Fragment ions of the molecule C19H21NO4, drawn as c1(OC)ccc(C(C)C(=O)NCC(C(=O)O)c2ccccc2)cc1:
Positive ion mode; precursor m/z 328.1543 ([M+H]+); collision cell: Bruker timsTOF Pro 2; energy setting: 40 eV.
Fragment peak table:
+++ >30% at m/z 135.081.
++ 5-30% at m/z 103.055 105.071 120.081.
+ <5% at m/z 79.055 120.058 164.108.
CCS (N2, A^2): 173.9
